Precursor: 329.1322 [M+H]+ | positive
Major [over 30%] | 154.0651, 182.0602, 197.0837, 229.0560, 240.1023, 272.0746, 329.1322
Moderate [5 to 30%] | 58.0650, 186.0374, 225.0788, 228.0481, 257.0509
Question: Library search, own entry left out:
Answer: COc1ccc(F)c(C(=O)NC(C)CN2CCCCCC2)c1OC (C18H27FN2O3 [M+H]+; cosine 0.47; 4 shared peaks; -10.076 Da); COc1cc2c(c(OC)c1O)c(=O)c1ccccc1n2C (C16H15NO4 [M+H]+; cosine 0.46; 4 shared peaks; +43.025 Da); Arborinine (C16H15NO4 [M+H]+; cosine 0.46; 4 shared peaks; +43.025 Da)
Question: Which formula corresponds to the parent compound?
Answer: C18H20N2O2S
Question: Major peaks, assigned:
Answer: 272.0746 C15H14NO2S+; 240.1023 C15H14NO2+; 197.0837 C13H11NO+
Question: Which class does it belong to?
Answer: Organoheterocyclic compounds > Quinolines and derivatives > Benzoquinolines
Question: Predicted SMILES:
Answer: COc1ccc2nc3ccc(OC)cc3c(SCCCN)c2c1
Question: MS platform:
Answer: Orbitrap ID-X, MSn scans merged into one pseudo-MS2
Question: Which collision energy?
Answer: merged NCE 15/20/40/60
